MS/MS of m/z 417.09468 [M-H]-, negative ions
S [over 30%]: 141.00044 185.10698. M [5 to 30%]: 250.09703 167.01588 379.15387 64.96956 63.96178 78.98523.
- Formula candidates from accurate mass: C23H19ClN4S (+0.1 ppm), C20H22N2O4S2 (-0.3 ppm), C10H20F2N8O4S2 (+0.6 ppm), C10H24Cl2F3N6O2P (-1.9 ppm), C18H13F3N6O3 (+4.4 ppm); 128 CHNOPSFCl formulas within 5 ppm
- Suggest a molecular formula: C20H22N2O4S2
- Substructure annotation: sulfone, secondary amine, benzene ring, indole
- Give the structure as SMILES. O=S1(=O)CC(NCCc2c[nH]c3ccccc23)C(S(=O)(=O)c2ccccc2)C1
- Instrument: Orbitrap ID-X
- CE: 30% (normalized)
